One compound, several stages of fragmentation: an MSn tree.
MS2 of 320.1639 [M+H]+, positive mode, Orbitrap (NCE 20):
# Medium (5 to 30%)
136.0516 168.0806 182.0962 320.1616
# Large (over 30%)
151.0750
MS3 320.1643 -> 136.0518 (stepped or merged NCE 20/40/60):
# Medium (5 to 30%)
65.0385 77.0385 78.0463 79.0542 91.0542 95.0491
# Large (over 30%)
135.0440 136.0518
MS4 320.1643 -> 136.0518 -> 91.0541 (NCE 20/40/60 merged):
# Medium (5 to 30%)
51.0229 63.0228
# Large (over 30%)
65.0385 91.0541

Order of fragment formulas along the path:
C21H22NO2+ -(C13H14N)-> C8H8O2+ -(CHO2)-> C7H7+
FORMULA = C21H21NO2
SMILES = COc1cccc(CNc2ccc3c4c(cccc24)CC3)c1OC
